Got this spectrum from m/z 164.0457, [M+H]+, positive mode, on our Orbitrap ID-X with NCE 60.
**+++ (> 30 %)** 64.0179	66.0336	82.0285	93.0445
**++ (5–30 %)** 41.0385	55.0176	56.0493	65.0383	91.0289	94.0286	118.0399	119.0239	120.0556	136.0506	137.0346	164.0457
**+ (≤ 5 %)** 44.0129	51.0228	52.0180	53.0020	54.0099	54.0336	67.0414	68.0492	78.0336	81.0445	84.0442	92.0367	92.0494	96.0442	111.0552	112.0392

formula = C7H5N3O2
smiles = O=C(O)c1cccc2nncn12
name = [1,2,4]TRIAZOLO[4,3-A]PYRIDINE-5-CARBOXYLIC ACID
